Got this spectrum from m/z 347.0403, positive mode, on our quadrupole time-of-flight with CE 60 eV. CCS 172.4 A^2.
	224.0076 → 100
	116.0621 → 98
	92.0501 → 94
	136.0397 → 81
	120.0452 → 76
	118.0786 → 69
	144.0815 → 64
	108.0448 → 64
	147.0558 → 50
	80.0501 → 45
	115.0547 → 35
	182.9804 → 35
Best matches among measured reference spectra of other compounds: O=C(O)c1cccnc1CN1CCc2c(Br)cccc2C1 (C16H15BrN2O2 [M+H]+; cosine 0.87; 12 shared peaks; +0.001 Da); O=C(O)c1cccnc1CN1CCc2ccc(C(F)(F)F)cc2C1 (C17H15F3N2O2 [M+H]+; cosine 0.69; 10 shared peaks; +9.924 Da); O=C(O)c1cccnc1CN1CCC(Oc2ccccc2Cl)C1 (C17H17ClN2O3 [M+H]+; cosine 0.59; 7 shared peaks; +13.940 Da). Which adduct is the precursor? [M+H]+. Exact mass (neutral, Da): 346.0317. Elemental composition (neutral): C16H15BrN2O2. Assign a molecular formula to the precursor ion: C16H16BrN2O2+. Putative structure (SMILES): O=C(O)c1cccnc1CN1CCc2cc(Br)ccc2C1. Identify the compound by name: 2-[(6-bromo-1,2,3,4-tetrahydroisoquinolin-2-yl)methyl]pyridine-3-carboxylic acid.
